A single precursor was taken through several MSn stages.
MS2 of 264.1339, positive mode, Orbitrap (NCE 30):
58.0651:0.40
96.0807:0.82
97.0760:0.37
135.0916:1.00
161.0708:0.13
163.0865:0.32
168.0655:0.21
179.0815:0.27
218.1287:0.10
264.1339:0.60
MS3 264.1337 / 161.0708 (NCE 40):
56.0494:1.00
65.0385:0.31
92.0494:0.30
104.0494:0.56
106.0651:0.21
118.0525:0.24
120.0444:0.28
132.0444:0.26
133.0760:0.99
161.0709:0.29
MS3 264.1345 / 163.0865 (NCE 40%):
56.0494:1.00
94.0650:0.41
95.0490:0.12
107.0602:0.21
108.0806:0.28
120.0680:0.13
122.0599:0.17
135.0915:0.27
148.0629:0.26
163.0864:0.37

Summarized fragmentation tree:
C13H18N3O3+, minus C4H9NO2 gives C9H9N2O+
C13H18N3O3+, minus C4H7NO2 gives C9H11N2O+
Q: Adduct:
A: [M+H]+
Q: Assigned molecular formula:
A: C13H17N3O3
Q: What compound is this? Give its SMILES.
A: Cc1c(C2C(C(=O)O)CC(=O)N2C2CC2)cnn1C
